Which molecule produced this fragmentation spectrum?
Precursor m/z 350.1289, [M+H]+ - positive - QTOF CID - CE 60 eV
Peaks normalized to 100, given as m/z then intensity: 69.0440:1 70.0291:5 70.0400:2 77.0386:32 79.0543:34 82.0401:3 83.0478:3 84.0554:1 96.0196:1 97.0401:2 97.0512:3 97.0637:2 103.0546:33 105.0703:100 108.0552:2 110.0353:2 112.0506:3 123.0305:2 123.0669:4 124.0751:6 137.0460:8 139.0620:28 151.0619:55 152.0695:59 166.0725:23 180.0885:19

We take [M+H]+, so the intact neutral weighs 350.1289 - 1.0073 = 349.1216 Da.
formula_candidates=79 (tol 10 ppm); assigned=C15H19N5O3S; error=+2.2 ppm; rdbe=9
Main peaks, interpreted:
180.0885 C7H10N5O+, loss of C8H10O2S
166.0725 C6H8N5O+, loss of C9H12O2S
151.0619 C6H7N4O+, loss of C9H13NO2S
139.0620 C5H7N4O+, loss of C10H13NO2S
137.0460 C5H5N4O+, loss of C10H15NO2S
105.0703 C8H9+, loss of C7H11N5O3S
103.0546 C8H7+, loss of C7H13N5O3S
79.0543 C6H7+, loss of C9H13N5O3S
77.0386 C6H5+, loss of C9H15N5O3S; phenyl
Each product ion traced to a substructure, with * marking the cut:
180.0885 *N(C)Cc1nnc2n1CCNC2=O
166.0725 *N(*)Cc1nnc2n1CCNC2=O
151.0619 *Cc1nnc2n1CCNC2=O
139.0620 *c1nnc2n1CCNC2=O
All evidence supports C15H19N5O3S with the connectivity CCc1ccccc1S(=O)(=O)N(C)Cc1nnc2n1CCNC2=O.
